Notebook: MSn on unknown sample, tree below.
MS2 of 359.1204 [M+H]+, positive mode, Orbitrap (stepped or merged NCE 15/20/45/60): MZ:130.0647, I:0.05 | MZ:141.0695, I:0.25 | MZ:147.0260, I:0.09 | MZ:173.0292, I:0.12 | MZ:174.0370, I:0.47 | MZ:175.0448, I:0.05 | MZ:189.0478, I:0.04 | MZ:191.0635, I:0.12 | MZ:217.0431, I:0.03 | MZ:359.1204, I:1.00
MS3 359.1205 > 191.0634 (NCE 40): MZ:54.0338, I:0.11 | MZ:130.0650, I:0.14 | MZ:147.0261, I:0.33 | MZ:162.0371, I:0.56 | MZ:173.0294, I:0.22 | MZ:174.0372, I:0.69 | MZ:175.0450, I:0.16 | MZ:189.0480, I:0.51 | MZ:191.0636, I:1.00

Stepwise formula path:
C22H19N2OS+ -(C12H8O)-> C10H11N2S+
1. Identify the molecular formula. C22H18N2OS
2. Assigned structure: O=C(Cc1cccc2ccccc12)NCc1cncc(-c2ccsc2)c1
